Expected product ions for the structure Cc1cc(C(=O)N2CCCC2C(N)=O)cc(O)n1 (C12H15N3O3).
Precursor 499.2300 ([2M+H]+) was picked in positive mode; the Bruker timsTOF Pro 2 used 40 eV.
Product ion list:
strong (>30%): 136.0394 205.0973
medium (5-30%): 233.0920 250.1181
